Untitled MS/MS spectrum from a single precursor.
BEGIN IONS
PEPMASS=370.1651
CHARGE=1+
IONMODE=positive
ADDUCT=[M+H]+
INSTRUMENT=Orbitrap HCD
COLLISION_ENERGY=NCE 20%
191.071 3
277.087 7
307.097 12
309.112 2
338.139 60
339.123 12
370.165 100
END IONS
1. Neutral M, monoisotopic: 369.1576
2. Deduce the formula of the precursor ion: C21H24NO5+
3. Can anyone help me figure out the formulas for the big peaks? 339.123 C20H19O5+; 338.139 C20H20NO4+; 307.097 C19H15O4+
4. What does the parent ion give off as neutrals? CH5N (methylamine) to 339.123; CH4O (methanol) to 338.139
5. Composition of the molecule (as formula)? C21H23NO5
6. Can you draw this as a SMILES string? O1COc2ccc3c(c21)C1N(C)CCc2cc(OC)c(O)cc2C1(OC)C3
